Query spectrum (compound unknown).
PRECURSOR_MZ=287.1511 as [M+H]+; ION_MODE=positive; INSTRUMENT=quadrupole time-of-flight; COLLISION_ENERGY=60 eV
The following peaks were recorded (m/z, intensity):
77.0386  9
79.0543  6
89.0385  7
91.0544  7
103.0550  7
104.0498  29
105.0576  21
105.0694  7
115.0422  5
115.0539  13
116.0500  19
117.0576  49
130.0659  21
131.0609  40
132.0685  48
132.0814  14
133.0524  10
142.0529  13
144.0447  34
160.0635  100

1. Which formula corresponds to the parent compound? C15H18N4O2
2. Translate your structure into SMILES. CC(C)c1noc(CNc2cccc3c2CCNC3=O)n1
3. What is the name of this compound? 5-({[3-(propan-2-yl)-1,2,4-oxadiazol-5-yl]methyl}amino)-1,2,3,4-tetrahydroisoquinolin-1-one
